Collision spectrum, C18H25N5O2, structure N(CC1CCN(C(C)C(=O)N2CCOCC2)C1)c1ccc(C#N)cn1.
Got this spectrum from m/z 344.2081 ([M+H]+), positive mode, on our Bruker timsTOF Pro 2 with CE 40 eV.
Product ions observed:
#Mass	Intensity
96.081	0.02
98.097	0.02
110.097	0.51
132.056	0.10
172.088	0.70
184.087	0.07
186.103	0.06
229.145	1.00
